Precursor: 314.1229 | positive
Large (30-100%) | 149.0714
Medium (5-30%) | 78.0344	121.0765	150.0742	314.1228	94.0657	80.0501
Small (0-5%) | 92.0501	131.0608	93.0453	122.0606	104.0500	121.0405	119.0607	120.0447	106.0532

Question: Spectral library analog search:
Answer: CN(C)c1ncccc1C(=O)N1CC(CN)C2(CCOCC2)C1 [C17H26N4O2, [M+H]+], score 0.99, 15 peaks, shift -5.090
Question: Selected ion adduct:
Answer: [M+H]+
Question: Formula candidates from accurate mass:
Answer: C14H19NO7 (-1.7 ppm), C13H14F3N5O (+1.8 ppm), C8H17F2N7O2S (+7.6 ppm); 37 CHNOPSFCl formulas within 10 ppm
Question: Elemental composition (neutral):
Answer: C13H14F3N5O
Question: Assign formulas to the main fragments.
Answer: 149.0714 C8H9N2O+; 121.0765 C7H9N2+; 78.0344 C5H4N+
Question: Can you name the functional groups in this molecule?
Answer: amide, pyridine, pyrazole, trifluoromethyl
Question: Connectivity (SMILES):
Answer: CN(C)c1ncccc1C(=O)Nc1cnn(CC(F)(F)F)c1
Question: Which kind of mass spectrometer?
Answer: Bruker timsTOF Pro 2
Question: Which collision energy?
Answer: stepped 20/40/60 eV
Question: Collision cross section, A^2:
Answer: 173.8
